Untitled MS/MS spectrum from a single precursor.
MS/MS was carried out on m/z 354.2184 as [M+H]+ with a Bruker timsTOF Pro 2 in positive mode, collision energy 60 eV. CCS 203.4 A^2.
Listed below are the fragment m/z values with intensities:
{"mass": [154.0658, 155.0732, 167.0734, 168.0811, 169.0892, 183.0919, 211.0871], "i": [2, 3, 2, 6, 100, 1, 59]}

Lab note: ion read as [M+H]+, so M = 354.2184 - 1.0073 = 353.2111 Da.
31 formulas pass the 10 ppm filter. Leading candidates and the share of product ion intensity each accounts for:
C12H29FN7O2P +1.9 ppm, 93%
C21H27N3O2 +2.3 ppm, 100%
C16H25F2N7 -8.0 ppm, 61%
C26H27N -9.1 ppm, 65%
C17H23N9 +9.9 ppm, 66%
Since C21H27N3O2 explains more fragment intensity than any rival, it was chosen (+2.3 ppm, RDBE 10).
How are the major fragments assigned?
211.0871 C13H11N2O+, loss of C8H17NO
169.0892 C12H11N+, loss of C9H17N2O2
168.0811 C12H10N+, loss of C9H18N2O2
Substructures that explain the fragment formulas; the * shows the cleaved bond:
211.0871 *C(=O)NCc1ccc(-c2ccncc2)cc1
169.0892 *Cc1ccc(-c2ccncc2)cc1
168.0811 *Cc1ccc(-c2ccncc2)cc1
In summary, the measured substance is COC1CCN(C(=O)NCc2ccc(-c3ccncc3)cc2)CC1(C)C, of composition C21H27N3O2.
